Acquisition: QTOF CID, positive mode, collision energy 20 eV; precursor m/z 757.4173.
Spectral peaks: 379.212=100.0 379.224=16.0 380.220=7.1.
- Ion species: [2M+H]+
- Deduce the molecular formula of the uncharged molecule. C22H26N4O2
